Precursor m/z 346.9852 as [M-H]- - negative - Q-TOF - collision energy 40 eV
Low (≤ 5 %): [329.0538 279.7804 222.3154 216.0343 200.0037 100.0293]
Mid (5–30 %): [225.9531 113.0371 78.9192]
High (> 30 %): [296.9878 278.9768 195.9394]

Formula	C12H11BrF2N2O3
Smiles	C(N)(=O)C1(NC(=O)c2ccc(Br)cc2OC(F)F)CC1
